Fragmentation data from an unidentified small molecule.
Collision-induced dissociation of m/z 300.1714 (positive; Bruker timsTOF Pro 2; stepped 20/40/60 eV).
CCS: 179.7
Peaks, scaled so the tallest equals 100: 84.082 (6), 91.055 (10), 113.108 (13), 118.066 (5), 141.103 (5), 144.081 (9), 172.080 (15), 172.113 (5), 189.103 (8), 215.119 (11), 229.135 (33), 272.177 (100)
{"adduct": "[M+H]+", "neutral_mass": "299.1634", "fragments": "272.177 C16H22N3O+; 229.135 C14H17N2O+; 113.108 C6H13N2+", "neutral_losses": "CO (carbon monoxide) to 272.177", "formula": "C17H21N3O2", "groups": "lactam; tertiary amine; benzene ring; piperazine", "smiles": "CCC1C(=O)NCCN1Cc1cc(-c2ccc(C)cc2)no1"}
